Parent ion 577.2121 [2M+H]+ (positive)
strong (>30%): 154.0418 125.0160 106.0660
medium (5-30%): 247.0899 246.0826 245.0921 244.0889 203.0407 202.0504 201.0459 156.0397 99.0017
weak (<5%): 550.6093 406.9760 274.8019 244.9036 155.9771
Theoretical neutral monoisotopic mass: 288.1029. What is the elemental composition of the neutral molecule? C16H17ClN2O. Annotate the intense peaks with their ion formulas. 154.0418 C8H9ClN+, 125.0160 C7H6Cl+, 106.0660 C7H8N+. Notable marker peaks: 125.0160 = chlorobenzyl. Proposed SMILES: CN(Cc1ccccc1Cl)C(=O)C(N)c1ccccc1. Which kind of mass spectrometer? Bruker timsTOF Pro 2. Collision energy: 60 eV. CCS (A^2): 229.8.
